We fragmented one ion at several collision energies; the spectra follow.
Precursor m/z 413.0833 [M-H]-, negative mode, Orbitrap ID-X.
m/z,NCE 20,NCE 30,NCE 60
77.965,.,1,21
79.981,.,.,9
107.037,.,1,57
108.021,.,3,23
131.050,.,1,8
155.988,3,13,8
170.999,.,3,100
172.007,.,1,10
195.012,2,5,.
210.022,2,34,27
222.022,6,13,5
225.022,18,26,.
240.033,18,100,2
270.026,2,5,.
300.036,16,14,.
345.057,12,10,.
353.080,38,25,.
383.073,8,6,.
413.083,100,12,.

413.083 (C17H21N2O6S2-) is most intense at low collision energy but is overtaken by 170.999 (C6H5NO3S-) at high collision energy.
1. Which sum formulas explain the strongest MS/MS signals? 353.080 C15H17N2O6S-; 345.057 C13H17N2O5S2-; 300.036 C12H14NO4S2-; 240.033 C10H10NO4S-; 225.022 C10H9O4S-; 222.022 C10H8NO3S-; 210.022 C9H8NO3S-; 170.999 C6H5NO3S-
2. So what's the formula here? C17H22N2O6S2
3. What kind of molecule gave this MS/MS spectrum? Benzenoids / Benzene and substituted derivatives
4. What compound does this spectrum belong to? Apratastat
5. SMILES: S1CCN(S(=O)(=O)c2ccc(OCC#CCO)cc2)C(C(=O)NO)C1(C)C
